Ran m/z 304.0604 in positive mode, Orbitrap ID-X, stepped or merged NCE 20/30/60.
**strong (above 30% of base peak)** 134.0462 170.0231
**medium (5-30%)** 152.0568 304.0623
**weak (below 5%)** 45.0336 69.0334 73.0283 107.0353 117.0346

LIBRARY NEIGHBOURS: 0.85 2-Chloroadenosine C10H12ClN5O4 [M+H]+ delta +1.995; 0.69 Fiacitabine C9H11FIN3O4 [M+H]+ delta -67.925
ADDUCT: [M+H]+
CANDIDATE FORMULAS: C10H11ClFN5O3 (-1.1 ppm), C9H19FNO3PS2 (+1.1 ppm), C12H15Cl2N3O2 (-3.3 ppm), C12H18NO2PS2 (+4.8 ppm); 32 CHNOPSFCl formulas within 5 ppm
FORMULA: C10H11ClFN5O3
PRECURSOR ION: C10H12ClFN5O3+
FRAGMENTS: 170.0231 C5H5ClN5+, 134.0462 C5H4N5+, 45.0336 C2H5O+
RDBE: 7
CLASS: Nucleosides, nucleotides, and analogues > Purine nucleosides > Purine 2-deoxyribonucleosides
SMILES: Nc1nc(Cl)nc2c1ncn2C1OC(CO)C(O)C1F
NAME: Clofarabine
